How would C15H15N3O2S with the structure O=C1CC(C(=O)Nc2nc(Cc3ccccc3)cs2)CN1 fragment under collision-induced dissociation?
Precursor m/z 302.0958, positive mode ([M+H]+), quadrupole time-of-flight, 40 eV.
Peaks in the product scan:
strong, over 30%: m/z 113.017 [C4H5N2S+], 191.064 [C10H11N2S+], 195.022 [C8H7N2O2S+], 245.075 [C13H13N2OS+]
medium, 5 to 30%: m/z 125.017 [C5H5N2S+], 167.025, 179.023, 195.027, 203.063 [C11H11N2S+], 227.064 [C13H11N2S+], 273.070 [C14H13N2O2S+]
weak, up to 5%: m/z 69.045 [C3H5N2+], 167.034, 193.057, 218.049 [C11H10N2OS+], 273.062
CCS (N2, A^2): 171.5
